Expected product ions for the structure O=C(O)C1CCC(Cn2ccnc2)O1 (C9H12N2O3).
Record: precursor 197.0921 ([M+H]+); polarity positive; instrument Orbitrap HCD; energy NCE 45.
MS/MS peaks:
69.0444 100 C3H5N2+
55.0540 79 C4H7+
83.0488 77 C5H7O+
43.0177 18 C2H3O+
101.0594 14 C5H9O2+
197.0919 10 C9H13N2O3+
59.0489 10 C3H7O+
57.0332 8 C3H5O+
